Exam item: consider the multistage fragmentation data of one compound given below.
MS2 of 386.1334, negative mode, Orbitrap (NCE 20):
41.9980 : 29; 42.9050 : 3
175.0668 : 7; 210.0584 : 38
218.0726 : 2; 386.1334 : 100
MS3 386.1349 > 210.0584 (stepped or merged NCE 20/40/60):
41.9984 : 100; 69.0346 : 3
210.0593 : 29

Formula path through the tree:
C20H21FN3O2S- -(C10H9FN2)-> C10H12NO2S-
Question: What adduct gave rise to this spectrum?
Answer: [M-H]-
Question: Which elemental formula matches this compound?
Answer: C20H22FN3O2S
Question: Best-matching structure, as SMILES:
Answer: C(O)CC(CCNC(=O)c1cc(-c2ccc(F)cc2)nn1C)c1cccs1
